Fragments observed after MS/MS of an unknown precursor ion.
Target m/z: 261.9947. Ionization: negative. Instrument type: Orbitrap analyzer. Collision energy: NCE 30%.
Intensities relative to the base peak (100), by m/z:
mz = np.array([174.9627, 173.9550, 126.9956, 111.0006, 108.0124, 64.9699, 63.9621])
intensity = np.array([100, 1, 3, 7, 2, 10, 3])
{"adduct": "[M-H]-", "formula": "C9H10ClNO4S", "smiles": "CN(C)S(=O)(=O)c1ccc(C(=O)O)cc1Cl"}
